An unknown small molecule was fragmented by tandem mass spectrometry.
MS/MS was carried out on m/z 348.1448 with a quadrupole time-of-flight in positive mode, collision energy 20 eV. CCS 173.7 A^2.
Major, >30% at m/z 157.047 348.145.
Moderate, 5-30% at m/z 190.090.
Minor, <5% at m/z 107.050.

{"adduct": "[M+H]+", "formula": "C16H23F2NO3S", "name": "N-{[4-(difluoromethoxy)phenyl]methyl}-2-methanesulfonyl-N-methylcyclohexan-1-amine", "smiles": "CN(Cc1ccc(OC(F)F)cc1)C1CCCCC1S(C)(=O)=O"}
